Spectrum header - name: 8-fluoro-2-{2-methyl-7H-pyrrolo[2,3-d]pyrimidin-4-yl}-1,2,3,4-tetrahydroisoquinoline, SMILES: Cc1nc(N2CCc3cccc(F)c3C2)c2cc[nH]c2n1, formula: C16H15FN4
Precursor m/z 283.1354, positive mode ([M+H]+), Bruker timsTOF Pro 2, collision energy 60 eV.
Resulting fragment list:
mz <- c(92.0379, 93.0455, 109.0458, 115.0553, 120.0565, 132.0567, 133.0461, 161.0834)
intensity <- c(18.9, 100.0, 19.0, 31.7, 41.3, 52.4, 21.5, 66.9)
annotation <- c(NA, NA, "C7H6F+", "C9H7+", "C6H6N3+", "C7H6N3+", "C9H6F+", "C8H9N4+")
CCS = 164.8
